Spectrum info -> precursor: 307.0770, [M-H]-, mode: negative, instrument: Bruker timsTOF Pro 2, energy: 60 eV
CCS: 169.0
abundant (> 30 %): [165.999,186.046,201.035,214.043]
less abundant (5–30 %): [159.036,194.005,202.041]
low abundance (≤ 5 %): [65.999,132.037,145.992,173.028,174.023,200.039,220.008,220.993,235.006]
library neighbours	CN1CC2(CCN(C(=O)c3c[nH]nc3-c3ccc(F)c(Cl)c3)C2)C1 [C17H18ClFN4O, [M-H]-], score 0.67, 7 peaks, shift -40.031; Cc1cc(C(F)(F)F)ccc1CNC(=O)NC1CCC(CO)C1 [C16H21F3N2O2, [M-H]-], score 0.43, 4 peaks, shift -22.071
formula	C14H14ClFN4O
smiles	NC1CCN(C(=O)c2c[nH]nc2-c2ccc(F)c(Cl)c2)C1
